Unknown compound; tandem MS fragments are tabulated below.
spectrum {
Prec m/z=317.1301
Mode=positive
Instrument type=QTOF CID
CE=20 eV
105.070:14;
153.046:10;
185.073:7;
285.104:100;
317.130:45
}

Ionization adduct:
[M+H]+
What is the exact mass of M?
316.1223
Proposed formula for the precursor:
C17H18FN2O3+
Which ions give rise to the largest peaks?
285.104 C16H14FN2O2+, 153.046 C7H6FN2O+, 105.070 C8H9+
Fragment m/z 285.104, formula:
C16H14FN2O2+
Which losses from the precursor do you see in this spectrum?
CH4O (methanol) to 285.104
What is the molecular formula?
C17H17FN2O3
How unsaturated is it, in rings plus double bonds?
10
What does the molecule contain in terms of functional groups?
amide, methoxy, carbamate, benzene ring, aryl fluoride
Can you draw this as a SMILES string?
COC(=O)Nc1cc(NC(=O)Cc2ccc(C)cc2)ccc1F
Can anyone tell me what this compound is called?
methyl N-{2-fluoro-5-[2-(4-methylphenyl)acetamido]phenyl}carbamate
